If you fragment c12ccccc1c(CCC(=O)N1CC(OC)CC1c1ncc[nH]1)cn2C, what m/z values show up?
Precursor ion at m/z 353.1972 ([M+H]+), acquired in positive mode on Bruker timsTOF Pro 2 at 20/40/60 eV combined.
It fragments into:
mz = [69.0460, 100.0764, 119.0612, 128.0508, 143.0738, 144.0816, 168.1139, 259.1449, 353.1978]
intensity = [7, 10, 37, 3, 5, 100, 31, 3, 98]
